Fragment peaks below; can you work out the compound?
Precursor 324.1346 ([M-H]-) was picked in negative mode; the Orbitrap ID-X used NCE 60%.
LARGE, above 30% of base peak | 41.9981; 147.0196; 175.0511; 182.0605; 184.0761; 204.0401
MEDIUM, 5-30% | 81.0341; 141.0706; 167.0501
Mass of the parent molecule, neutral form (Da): 325.1426
Identify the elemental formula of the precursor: C18H18N3O3-
Base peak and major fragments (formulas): 184.0761 C12H10NO-; 182.0605 C12H8NO-; 175.0511 C9H7N2O2-; 147.0196 C7H3N2O2-; 41.9981 CNO-
What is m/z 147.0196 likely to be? C7H3N2O2-
Name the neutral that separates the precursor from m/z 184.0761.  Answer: C6H8N2O2
What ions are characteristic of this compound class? 41.9981 = cyanate
Write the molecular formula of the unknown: C18H19N3O3
Double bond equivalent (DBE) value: 11
Compound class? Organoheterocyclic compounds > Pyridines and derivatives > Pyridinecarboxylic acids and derivatives
Substructures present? amide; benzene ring; pyridine
2D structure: CNC(=O)c1cc(C(=O)NC2CC2)cn(Cc2ccccc2)c1=O
